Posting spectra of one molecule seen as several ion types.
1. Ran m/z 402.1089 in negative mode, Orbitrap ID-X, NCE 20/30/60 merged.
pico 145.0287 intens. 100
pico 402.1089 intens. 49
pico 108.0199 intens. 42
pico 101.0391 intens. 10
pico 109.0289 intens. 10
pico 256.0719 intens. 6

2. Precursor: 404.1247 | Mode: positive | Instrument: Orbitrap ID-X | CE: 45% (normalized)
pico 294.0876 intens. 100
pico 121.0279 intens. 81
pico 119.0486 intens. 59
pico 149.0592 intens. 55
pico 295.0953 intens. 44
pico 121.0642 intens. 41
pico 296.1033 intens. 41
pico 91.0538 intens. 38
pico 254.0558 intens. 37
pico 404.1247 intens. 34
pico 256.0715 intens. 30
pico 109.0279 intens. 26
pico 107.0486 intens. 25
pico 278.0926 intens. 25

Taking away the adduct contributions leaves 403.1162 from 402.1089 as [M-H]-; 403.1174 from 404.1247 as [M+H]+.
Question: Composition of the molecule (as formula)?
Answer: C22H17N3O5
Question: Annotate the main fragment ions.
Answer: from the [M+H]+ precursor, 294.0876 C16H12N3O3+; 149.0592 C9H9O2+; 121.0642 C8H9O+; 121.0279 C7H5O2+; 119.0486 C8H7O+
Question: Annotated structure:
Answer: O=C(Nc1cnn(CC2COc3ccccc3O2)c1)c1cc(=O)c2ccccc2o1
